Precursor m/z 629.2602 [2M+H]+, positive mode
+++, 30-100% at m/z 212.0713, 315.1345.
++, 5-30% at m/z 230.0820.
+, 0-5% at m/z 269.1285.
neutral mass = 314.1267
formula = C17H18N2O4
precursor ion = C34H37N4O8+
fragments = 315.1345 C17H19N2O4+; 212.0713 C13H10NO2+
smiles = CCC(NC(=O)c1cccc(OCc2cccnc2)c1)C(=O)O
instrument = Bruker timsTOF Pro 2
collision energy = stepped 20/40/60 eV
ccs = 241.8
